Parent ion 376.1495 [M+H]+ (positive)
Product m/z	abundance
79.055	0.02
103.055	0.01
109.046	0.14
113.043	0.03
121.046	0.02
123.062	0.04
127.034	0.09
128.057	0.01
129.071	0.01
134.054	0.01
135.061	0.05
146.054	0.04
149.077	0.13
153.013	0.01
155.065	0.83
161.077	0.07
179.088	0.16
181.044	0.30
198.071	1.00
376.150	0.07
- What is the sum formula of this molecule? C19H22FN3O2S
- Annotate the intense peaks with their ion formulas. 179.088 C11H12FO+, 161.077 C11H10F+, 149.077 C10H10F+, 146.054 C10H7F+, 135.061 C9H8F+, 123.062 C8H8F+, 109.046 C7H6F+
- Any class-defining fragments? 109.046 = fluorobenzyl
- Candidate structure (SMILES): O=C(Nc1nc2c(s1)CCCC2)NC1(c2cccc(F)c2)CCOCC1
- MS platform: Bruker timsTOF Pro 2
- Which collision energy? stepped 20/40/60 eV
- CCS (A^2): 189.0
